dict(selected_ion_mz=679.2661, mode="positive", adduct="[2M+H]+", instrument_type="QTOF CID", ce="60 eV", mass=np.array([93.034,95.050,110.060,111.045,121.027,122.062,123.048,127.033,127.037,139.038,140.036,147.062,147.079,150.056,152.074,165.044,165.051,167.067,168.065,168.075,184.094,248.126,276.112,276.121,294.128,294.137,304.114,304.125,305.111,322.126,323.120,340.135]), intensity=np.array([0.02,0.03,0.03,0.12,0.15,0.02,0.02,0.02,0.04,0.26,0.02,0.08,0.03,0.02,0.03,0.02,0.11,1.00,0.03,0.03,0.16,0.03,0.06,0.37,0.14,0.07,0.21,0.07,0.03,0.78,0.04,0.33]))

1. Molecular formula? C17H19F2NO4
2. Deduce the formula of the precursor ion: C34H39F4N2O8+
3. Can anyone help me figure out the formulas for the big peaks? 340.135 C17H20F2NO4+; 167.067 C10H9F2+; 139.038 C7H7O3+
4. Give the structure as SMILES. O=C(C1=CC(O)C(O)C(O)C1)N1CC(Cc2ccc(F)c(F)c2)C1
5. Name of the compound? (1R,2S,3R)-5-{3-[(3,4-difluorophenyl)methyl]azetidine-1-carbonyl}cyclohex-4-ene-1,2,3-triol
